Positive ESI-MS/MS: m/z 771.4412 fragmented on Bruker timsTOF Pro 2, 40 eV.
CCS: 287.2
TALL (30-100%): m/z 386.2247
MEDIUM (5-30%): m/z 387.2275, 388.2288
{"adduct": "[2M+H]+", "formula": "C22H28FN3O2"}
